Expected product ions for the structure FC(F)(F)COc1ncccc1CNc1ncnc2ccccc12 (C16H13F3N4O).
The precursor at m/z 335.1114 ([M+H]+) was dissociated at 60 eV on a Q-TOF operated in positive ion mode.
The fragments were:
```text
[65.0393, 74]
[83.0297, 37]
[92.0499, 1000] = C6H6N+
[93.0573, 293]
[102.0344, 38] = C7H4N+
[110.0218, 62]
[110.0406, 230]
[112.0559, 42]
[122.0405, 41]
[142.0466, 110] = C7H6F2N+
[162.0529, 248] = C7H7F3N+
[190.0479, 164] = C8H7F3NO+
```
Collision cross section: 169.8
